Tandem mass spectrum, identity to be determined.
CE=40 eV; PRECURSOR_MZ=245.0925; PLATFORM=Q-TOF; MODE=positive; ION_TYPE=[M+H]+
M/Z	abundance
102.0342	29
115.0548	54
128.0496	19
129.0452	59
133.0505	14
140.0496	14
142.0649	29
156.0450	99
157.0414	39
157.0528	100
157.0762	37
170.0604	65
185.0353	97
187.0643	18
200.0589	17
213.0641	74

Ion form [M+H]+; neutral M computed as 245.0925 - 1.0073 = 244.0852.
21 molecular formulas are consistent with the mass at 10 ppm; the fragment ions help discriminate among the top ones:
C6H18ClN4O2P -1.5 ppm, 55%
C13H12N2O3 +1.8 ppm, 98%
C8H13ClN6O +5.3 ppm, 67%
C7H13N6O2P +6.0 ppm, 100%
C11H9FN6 -8.4 ppm, 68%
Tied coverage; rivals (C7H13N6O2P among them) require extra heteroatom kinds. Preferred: C13H12N2O3, +1.8 ppm, RDBE 9.
Given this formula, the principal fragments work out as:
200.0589 C11H8N2O2+, loss of C2H5O
185.0353 C10H5N2O2+, loss of C3H8O
157.0762 C10H9N2+, loss of C3H4O3
157.0414 C9H5N2O+, loss of C4H8O2
Explained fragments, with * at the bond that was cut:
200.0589 *Cc1nc(-c2cc3ccccc3o2)no1
185.0353 *c1nc(-c2cc3ccccc3o2)no1
Spectrum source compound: COCCc1nc(-c2cc3ccccc3o2)no1, C13H12N2O3.
